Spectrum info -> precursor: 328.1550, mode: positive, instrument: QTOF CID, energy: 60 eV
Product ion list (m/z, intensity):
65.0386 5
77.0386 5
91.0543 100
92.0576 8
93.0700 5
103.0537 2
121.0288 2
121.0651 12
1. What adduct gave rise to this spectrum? [M+H]+
2. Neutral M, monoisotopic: 327.1471
3. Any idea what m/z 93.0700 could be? C7H9+
4. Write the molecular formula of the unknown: C19H21NO4
5. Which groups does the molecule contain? amide; methoxy; benzene ring
6. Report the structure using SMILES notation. COc1ccccc1CC(=O)N(C)CC1COc2ccccc2O1
